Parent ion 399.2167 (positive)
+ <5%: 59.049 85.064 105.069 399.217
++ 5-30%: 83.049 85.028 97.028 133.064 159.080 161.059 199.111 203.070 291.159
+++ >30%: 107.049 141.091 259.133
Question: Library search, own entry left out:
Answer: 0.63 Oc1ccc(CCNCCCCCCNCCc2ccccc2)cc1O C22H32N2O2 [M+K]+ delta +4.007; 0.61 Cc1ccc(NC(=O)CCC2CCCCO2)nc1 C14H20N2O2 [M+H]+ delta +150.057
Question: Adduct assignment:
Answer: [M+H]+
Question: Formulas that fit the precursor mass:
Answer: C24H30O5 (+0.2 ppm), C15H24F2N10O (-2.1 ppm), C18H31N4O4P (+2.8 ppm); 37 CHNOPSFCl formulas within 5 ppm
Question: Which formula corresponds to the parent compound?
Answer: C24H30O5
Question: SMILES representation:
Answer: COc1ccccc1C1C2=C(CC(C)(C)CC2=O)OC2(O)CC(C)(C)CC(=O)C12
Question: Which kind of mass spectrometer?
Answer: Orbitrap ID-X
Question: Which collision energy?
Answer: merged NCE 20/30/60
